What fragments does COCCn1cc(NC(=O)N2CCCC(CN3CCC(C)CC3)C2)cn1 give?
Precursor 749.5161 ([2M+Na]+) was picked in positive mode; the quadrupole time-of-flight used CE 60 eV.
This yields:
94.067 : 6 <C6H8N+>
190.060 : 78 <C7H9N3NaO2+>
191.055 : 10
219.185 : 21
386.253 : 100 <C19H33N5NaO2+>
